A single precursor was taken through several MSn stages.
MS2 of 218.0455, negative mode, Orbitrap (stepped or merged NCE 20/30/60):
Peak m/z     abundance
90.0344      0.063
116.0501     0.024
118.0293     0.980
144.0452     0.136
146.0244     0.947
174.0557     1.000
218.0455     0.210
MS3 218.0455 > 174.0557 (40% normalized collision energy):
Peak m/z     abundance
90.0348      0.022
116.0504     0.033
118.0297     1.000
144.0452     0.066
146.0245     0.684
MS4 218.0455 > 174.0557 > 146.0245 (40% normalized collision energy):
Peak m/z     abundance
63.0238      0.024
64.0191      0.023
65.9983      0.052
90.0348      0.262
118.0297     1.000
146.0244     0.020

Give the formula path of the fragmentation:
C11H8NO4- -(CO2)-> C10H8NO2- -(C2H4)-> C8H4NO2-
Adduct: [M-H]-
Formula: C11H9NO4
Smiles: O=C(O)c1cc2cc3c(cc2[nH]1)OCCO3
